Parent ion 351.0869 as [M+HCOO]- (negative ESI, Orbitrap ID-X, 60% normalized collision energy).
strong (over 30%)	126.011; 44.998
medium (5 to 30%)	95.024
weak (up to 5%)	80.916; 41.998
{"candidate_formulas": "C9H12F2N6O4 (-0.4 ppm), C14H15ClN4O2 (+1.1 ppm), C11H19Cl2F3N2 (+3.1 ppm), C12H20ClN2O3P (-4.3 ppm); 32 CHNOPSFCl formulas within 5 ppm", "formula": "C14H15ClN4O2", "fragments": "95.024 C4H3N2O-", "smiles": "O=C(NCCCn1ncccc1=O)Nc1ccc(Cl)cc1"}
